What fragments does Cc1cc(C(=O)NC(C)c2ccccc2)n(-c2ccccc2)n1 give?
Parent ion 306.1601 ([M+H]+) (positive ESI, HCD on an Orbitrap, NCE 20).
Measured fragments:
high [above 30% of base peak]: m/z 105.070,202.097,306.160
mid [5-30%]: m/z 159.092
low [below 5%]: m/z 185.071
